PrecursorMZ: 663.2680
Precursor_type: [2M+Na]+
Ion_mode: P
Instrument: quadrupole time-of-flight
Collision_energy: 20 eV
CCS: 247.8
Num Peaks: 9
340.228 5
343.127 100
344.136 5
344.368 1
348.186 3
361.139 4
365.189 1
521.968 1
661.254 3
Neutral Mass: 320.1386
Formula: C17H16N6O
Fragments: 343.127 C17H16N6NaO+
Rdbe: 13
